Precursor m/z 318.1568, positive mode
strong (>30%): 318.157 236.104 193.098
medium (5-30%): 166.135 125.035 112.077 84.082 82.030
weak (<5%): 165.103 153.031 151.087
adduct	[M+H]+
candidate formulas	C15H19N5O3 (+2.3 ppm), C12H26ClF2N3S (-2.8 ppm), C10H19F4N5O2 (+6.4 ppm), C12H25F2NO4S (+7.2 ppm); 31 CHNOPSFCl formulas within 10 ppm
formula	C15H19N5O3
smiles	Cc1cnn(CC2CCCN2C(=O)Cn2ccc(=O)[nH]c2=O)c1
instrument	Bruker timsTOF Pro 2
collision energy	stepped 20/40/60 eV
ccs	171.0
